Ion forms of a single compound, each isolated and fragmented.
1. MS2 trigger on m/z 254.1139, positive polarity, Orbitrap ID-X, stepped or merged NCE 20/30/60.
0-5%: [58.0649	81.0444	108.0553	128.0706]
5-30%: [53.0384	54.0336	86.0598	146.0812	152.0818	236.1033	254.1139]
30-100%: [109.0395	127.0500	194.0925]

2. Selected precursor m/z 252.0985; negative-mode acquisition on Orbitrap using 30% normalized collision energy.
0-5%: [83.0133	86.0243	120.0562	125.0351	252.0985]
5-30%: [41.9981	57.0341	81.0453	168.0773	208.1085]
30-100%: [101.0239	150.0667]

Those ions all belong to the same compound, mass 253.1066 from 254.1139 as [M+H]+, 253.1058 from 252.0985 as [M-H]-.
1. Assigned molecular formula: C11H15N3O4
2. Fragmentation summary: from the [M+H]+ precursor, 236.1033 C11H14N3O3+; 194.0925 C9H12N3O2+; 146.0812 C6H12NO3+; 109.0395 C5H5N2O+; 86.0598 C4H8NO+
3. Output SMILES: OC(=O)CC1COCCN1C(=O)c1[nH]ncc1C
